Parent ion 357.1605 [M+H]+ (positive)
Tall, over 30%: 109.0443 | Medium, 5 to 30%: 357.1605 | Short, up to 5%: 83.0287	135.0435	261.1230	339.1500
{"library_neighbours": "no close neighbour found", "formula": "C20H21FN2O3", "diagnostic_ions": "109.0443 = fluorobenzyl", "smiles": "O=C(COc1ccccc1)NCC1CC(=O)N(Cc2ccc(F)cc2)C1", "instrument": "Orbitrap ID-X", "collision_energy": "merged NCE 20/30/60"}
